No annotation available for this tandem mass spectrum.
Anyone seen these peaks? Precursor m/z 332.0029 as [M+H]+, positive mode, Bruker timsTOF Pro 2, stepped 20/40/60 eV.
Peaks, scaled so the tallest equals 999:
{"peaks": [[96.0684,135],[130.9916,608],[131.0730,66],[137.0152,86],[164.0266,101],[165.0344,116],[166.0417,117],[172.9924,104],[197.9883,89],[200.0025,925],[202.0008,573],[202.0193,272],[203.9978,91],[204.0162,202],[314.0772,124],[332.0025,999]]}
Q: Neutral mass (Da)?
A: 330.9949
Q: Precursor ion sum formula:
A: C12H12Cl2N3O2S+
Q: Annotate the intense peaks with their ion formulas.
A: 200.0025 C9H8Cl2N+; 172.9924 C8H7Cl2+; 166.0417 C9H9ClN+; 164.0266 C9H7ClN+; 130.9916 C3H3N2O2S+
Q: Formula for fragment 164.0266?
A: C9H7ClN+
Q: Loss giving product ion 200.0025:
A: C3H4N2O2S
Q: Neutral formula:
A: C12H11Cl2N3O2S
Q: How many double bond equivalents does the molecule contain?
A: 8
Q: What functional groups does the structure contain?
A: sulfonamide, benzene ring, imidazole, aryl chloride
Q: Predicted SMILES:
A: O=S(=O)(c1c[nH]cn1)N1CCc2cc(Cl)cc(Cl)c2C1
Q: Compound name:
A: 6,8-dichloro-2-(1H-imidazole-4-sulfonyl)-1,2,3,4-tetrahydroisoquinoline
